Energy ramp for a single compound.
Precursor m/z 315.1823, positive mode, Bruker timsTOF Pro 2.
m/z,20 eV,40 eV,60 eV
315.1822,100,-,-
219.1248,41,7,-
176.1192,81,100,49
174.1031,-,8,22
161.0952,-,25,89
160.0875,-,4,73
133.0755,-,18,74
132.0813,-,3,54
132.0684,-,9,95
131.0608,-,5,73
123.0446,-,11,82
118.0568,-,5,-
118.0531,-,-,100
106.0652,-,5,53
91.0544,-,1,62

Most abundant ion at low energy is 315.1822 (C17H23N4O2+); at high energy it is 118.0531 (C7H6N2+).
1. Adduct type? [M+H]+
2. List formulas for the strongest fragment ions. 219.1248 C11H15N4O+; 176.1192 C10H14N3+; 174.1031 C10H12N3+; 160.0875 C9H10N3+; 133.0755 C8H9N2+; 132.0813 C9H10N+; 132.0684 C8H8N2+; 131.0608 C8H7N2+
3. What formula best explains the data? C17H22N4O2
4. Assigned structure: n1nc(C2CCCN2C(=O)c2oc(C)cc2C)ccc1N(C)C
5. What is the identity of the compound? 6-[1-(3,5-dimethylfuran-2-carbonyl)pyrrolidin-2-yl]-N,N-dimethylpyridazin-3-amine
